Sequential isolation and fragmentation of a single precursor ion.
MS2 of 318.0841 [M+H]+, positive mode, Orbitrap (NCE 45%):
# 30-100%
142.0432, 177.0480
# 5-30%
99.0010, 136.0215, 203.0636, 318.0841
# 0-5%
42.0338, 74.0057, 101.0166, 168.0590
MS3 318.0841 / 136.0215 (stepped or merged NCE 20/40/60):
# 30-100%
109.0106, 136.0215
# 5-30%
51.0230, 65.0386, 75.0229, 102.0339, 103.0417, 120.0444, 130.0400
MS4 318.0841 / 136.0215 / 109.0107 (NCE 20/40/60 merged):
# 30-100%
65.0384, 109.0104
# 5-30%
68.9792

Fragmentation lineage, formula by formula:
C14H16N5S2+, minus C7H10N4S gives C7H6NS+, minus CHN gives C6H5S+
{"formula": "C14H15N5S2", "smiles": "Cc1nnc(N2CCN(c3nsc4ccccc34)CC2)s1", "name": "3-[4-(5-methyl-1,3,4-thiadiazol-2-yl)piperazin-1-yl]-1,2-benzothiazole"}
